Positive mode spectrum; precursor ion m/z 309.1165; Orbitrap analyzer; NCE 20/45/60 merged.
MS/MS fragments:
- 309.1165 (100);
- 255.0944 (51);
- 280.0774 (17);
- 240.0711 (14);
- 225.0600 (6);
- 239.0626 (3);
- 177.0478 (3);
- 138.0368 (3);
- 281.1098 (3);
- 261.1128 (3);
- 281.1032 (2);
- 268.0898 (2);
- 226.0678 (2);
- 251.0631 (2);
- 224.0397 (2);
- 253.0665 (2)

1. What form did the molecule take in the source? [M+H]+
2. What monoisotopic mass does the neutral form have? 308.1096
3. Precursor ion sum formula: C17H17N4S+
4. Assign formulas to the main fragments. 280.0774 C15H12N4S+, 225.0600 C14H11NS+, 177.0478 C9H9N2S+
5. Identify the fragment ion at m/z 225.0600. C14H11NS+
6. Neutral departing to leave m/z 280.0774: C2H5
7. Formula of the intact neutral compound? C17H16N4S
8. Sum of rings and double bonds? 12
9. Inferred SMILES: CCc1cc2c(s1)-n1c(C)nnc1CN=C2c1ccccc1
10. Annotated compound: Deschloroetizolam
